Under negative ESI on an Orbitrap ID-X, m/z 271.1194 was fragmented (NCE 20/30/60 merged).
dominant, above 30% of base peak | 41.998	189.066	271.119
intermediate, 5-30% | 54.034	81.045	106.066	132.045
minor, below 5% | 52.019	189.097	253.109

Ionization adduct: [M-H]-. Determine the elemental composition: C14H16N4O2. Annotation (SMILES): CNC(=O)c1ccc(C)c(NC(=O)c2ccnn2C)c1.
